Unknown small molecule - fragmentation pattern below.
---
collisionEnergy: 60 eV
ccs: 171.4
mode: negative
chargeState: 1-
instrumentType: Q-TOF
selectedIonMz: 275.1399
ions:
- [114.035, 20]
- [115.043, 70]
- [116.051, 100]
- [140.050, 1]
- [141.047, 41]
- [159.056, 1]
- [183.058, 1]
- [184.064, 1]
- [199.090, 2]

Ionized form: [M-H]-
Formula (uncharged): C15H20N2O3
Proposed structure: COCC(C)(CCO)NC(=O)c1ccc2[nH]ccc2c1
Common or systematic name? N-(4-hydroxy-1-methoxy-2-methylbutan-2-yl)-1H-indole-5-carboxamide
